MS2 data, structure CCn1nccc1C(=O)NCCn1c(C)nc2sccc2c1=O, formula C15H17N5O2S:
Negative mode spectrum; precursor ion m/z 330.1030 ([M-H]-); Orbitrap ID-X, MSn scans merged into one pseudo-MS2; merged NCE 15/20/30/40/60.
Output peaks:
+++ (above 30% of base peak):
165.0123
++ (5-30%):
41.9984	50.0035	81.9882	95.9914	122.0071
+ (below 5%):
64.0192	65.9984	80.9804	107.9914	123.9863	330.1020
